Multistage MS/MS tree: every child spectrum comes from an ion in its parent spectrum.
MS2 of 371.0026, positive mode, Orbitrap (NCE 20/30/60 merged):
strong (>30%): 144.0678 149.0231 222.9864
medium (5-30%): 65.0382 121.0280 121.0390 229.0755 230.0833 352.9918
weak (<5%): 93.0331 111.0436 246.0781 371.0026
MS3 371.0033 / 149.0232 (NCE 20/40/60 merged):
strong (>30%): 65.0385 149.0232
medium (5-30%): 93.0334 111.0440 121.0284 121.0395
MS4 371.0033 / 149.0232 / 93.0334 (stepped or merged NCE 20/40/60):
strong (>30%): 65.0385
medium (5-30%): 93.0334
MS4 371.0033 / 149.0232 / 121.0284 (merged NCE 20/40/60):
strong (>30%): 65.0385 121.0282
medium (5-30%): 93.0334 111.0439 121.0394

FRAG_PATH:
C17H12BrN2O3+, minus C9H7BrN2 gives C8H5O3+, minus C2O2 gives C6H5O+
C17H12BrN2O3+, minus C9H7BrN2 gives C8H5O3+, minus CO gives C7H5O2+
Question: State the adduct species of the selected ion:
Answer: [M+H]+
Question: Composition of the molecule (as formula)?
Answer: C17H11BrN2O3
Question: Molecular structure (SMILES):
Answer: O=C(O)c1ccccc1C(=O)Nc1ccc(Br)c2cccnc12
